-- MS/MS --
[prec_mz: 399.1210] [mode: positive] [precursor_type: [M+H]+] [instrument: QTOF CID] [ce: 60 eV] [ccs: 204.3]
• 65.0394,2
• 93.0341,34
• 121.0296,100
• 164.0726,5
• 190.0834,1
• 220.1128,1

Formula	C20H19ClN4O3
Smiles	O=C(c1cccc(O)c1)N1CCN(Cc2nnc(-c3cccc(Cl)c3)o2)CC1
